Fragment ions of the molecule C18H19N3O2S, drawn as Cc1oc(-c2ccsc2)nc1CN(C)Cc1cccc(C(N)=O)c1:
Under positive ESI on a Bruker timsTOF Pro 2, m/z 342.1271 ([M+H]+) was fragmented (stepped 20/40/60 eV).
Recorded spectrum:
minor (≤ 5 %): [134.0609]
moderate (5–30 %): [165.1028, 342.1273]
major (> 30 %): [110.0063, 178.0328]
CCS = 178.4
